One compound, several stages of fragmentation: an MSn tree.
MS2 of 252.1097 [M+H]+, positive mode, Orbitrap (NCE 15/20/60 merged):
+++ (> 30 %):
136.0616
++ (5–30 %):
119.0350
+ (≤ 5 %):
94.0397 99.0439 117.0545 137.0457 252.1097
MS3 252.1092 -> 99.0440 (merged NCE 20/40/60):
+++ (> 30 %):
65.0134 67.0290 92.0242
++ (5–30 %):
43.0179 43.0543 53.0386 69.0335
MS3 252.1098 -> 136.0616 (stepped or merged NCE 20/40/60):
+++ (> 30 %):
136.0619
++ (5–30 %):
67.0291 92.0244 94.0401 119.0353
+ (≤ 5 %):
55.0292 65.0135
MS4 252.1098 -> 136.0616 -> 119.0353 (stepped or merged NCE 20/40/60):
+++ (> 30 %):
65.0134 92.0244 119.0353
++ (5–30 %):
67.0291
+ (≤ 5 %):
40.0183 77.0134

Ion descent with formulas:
C10H14N5O3+ -(C5H7N5O)-> C5H7O2+
C10H14N5O3+ -(C5H8O3)-> C5H6N5+ -(H3N)-> C5H3N4+
formula: C10H13N5O3
np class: Carbohydrates > Nucleosides > Purine nucleos(t)ides
smiles: Nc1ncnc2c1ncn2C1CC(O)C(CO)O1
name: 2'-deoxyadenosine
reported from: Homo sapiens, Escherichia coli, Ctenodiscus crispatus
